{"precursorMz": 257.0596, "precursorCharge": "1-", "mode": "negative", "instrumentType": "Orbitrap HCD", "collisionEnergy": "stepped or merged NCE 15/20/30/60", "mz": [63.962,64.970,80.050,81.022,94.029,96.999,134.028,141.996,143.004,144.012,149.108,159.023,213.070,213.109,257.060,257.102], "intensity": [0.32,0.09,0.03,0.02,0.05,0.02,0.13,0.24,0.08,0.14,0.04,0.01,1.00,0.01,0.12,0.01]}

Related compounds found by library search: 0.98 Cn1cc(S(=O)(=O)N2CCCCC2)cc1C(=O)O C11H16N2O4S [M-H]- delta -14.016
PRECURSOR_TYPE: [M-H]-
MolecularFormula: C10H14N2O4S
Losses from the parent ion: CO2 (carbon dioxide) to 213.070
Elucidated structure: Cn1cc(S(=O)(=O)N2CCCC2)cc1C(=O)O
